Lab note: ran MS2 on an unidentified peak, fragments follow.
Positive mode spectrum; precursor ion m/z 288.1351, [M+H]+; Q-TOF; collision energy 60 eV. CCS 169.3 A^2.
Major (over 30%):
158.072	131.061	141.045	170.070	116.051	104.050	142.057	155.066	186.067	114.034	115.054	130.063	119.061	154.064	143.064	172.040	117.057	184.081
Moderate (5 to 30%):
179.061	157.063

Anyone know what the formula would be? C15H17N3O3
Putative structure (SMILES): C1CCC(c2n[nH]c(N)c2-c2ccc3c(c2)OCO3)CO1
